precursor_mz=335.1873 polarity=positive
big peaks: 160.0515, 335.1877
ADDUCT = [M+H]+
CANDIDATE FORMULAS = C12H24ClFN8 (+1.1 ppm), C20H22N4O (+2.0 ppm), C12H23F5N4O (+2.5 ppm); 32 CHNOPSFCl formulas within 10 ppm
FORMULA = C20H22N4O
SMILES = n12ccc(C)nc1c(C(=O)N1CCCC1CCc1ccccc1)cn2
INSTRUMENT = Bruker timsTOF Pro 2
COLLISION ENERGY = 20 eV
CCS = 175.5
